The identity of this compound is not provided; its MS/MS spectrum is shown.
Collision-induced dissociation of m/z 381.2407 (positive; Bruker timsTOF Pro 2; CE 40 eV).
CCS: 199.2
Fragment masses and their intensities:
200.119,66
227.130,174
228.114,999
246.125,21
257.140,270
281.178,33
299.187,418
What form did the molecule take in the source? [M+H]+. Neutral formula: C21H28N6O. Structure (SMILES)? Cc1cc(C(=O)NCC(C)Cn2ccnc2C)c2nc3n(c2n1)CCCCC3.
